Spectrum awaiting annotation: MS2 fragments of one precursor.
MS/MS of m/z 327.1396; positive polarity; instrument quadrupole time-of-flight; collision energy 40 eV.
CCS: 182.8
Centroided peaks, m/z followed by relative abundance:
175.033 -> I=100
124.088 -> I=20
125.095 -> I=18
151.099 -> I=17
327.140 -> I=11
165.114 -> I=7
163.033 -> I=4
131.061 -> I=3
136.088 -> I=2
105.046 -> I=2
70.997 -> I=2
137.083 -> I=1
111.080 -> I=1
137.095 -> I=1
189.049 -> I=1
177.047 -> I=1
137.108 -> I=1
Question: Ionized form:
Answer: [M+H]+
Question: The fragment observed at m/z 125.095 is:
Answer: C6H11N3+
Question: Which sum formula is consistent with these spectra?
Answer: C16H18N6S
Question: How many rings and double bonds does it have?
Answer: 11
Question: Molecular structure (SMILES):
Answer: CCc1nnc2n1CCN(Cc1cnc(-c3cccnc3)s1)C2
